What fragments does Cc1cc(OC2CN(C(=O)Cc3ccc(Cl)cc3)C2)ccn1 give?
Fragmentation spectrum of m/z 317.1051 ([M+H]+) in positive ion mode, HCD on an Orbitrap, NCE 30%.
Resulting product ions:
- s >30%: 110.0601; 56.0496
- m 5-30%: 125.0153; 208.0523; 317.1048
- w <5%: 178.0418; 166.0418; 57.0336
